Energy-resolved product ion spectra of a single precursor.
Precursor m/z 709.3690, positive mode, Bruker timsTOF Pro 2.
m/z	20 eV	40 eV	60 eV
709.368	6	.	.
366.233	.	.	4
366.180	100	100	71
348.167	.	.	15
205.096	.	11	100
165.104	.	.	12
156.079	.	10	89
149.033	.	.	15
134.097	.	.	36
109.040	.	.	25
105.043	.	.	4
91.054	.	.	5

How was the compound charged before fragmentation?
[2M+Na]+
Write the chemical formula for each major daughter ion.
165.104 C9H13N2O+; 156.079 C9H11NNa+; 134.097 C9H12N+; 109.040 C5H5N2O+
Q: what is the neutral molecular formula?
C19H25N3O3
Which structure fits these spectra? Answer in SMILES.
Cc1nn(C(C)(C)C)cc1C(=O)N(Cc1ccccc1)C(C)C(=O)O
